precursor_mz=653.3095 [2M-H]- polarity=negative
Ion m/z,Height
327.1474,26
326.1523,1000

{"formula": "C18H21N3O3", "fragments": "326.1523 C18H20N3O3-", "instrument": "Bruker timsTOF Pro 2", "collision_energy": "20 eV", "ccs": "256.3"}
